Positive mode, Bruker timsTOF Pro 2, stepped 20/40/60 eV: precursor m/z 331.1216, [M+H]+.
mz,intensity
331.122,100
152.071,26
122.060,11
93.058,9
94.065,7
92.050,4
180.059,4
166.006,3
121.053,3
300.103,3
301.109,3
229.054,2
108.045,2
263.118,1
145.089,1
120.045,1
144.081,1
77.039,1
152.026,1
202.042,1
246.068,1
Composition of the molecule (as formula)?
C18H19ClN2O2
Annotated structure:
COCc1cncc(C(=O)N2CCCCc3cc(Cl)ccc32)c1
